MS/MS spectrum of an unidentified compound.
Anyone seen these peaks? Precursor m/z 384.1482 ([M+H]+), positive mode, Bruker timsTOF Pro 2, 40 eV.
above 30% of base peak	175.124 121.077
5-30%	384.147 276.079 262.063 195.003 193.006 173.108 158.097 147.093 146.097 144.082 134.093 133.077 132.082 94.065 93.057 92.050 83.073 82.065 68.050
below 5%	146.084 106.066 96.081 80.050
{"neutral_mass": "383.1401", "formula": "C21H22ClN3O2", "groups": "amide; tertiary amine; benzene ring; pyridine; piperidine; furan; aryl chloride", "smiles": "Cc1c(C(=O)NC2CCN(Cc3ccccn3)CC2)oc2c(Cl)cccc12"}
